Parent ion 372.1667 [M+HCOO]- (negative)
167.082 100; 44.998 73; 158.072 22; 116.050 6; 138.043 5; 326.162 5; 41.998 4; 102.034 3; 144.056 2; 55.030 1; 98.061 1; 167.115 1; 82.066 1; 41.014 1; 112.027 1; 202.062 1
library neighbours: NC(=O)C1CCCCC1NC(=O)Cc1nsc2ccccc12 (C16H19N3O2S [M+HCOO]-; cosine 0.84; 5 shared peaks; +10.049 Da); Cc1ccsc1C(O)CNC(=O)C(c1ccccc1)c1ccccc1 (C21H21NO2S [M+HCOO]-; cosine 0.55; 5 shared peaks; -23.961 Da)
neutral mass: 327.1695
formula: C17H21N5O2
fragments: 326.162 C17H20N5O2-; 167.082 C8H11N2O2-; 158.072 C9H8N3-; 41.998 CNO-
smiles: CNC(=O)C1CCCCN1C(=O)Cn1cnc(-c2ccccc2)n1
instrument: Orbitrap ID-X
collision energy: merged NCE 15/20/60
